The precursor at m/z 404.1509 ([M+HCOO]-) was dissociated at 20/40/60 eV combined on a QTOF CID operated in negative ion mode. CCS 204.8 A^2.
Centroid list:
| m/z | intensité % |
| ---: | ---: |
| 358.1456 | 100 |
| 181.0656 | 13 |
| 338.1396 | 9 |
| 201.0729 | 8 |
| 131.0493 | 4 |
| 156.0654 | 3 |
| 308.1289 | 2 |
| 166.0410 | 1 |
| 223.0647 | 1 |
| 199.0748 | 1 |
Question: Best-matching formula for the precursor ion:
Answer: C21H23FNO6-
Question: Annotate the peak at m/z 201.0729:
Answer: C13H10FO-
Question: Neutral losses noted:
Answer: CH2O2 (formic acid from the adduct) to 358.1456
Question: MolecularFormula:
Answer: C20H22FNO4
Question: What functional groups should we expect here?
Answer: amide; alcohol; methoxy; benzene ring; aryl fluoride
Question: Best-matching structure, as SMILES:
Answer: c1cc(-c2ccc(C(=O)NCC3(O)CCOCC3)c(F)c2)ccc1OC
